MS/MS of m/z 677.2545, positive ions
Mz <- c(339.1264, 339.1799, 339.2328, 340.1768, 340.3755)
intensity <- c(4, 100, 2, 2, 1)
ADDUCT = [2M+H]+
FORMULA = C15H14N8O2
INSTRUMENT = Bruker timsTOF Pro 2
COLLISION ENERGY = 20 eV
CCS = 260.0
